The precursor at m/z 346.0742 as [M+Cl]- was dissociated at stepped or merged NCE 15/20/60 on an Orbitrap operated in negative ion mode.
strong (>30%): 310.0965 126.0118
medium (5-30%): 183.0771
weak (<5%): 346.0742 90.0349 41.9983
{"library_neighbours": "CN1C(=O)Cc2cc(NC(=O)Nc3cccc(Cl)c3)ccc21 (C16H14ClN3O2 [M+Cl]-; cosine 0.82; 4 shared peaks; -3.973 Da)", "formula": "C14H18ClN3O3", "fragments": "310.0965 C14H17ClN3O3-, 183.0771 C8H11N2O3-, 126.0118 C6H5ClN-, 90.0349 C6H4N-, 41.9983 CNO-", "neutral_losses": "ClH (hydrogen chloride) to 310.0965", "rdbe": "7", "smiles": "NC(=O)C1(O)CCCN(CC(=O)Nc2ccccc2Cl)C1"}
